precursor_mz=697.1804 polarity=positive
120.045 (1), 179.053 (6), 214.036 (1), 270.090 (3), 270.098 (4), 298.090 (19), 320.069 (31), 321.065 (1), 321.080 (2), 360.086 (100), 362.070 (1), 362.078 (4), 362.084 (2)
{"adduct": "[2M+Na]+", "formula": "C17H17F2NO2S", "groups": "amide, benzene ring, thiophene", "smiles": "O=C(Nc1ccccc1OC(F)F)c1cc2c(s1)CCCCC2", "instrument": "Bruker timsTOF Pro 2", "collision_energy": "60 eV", "ccs": "262.8"}
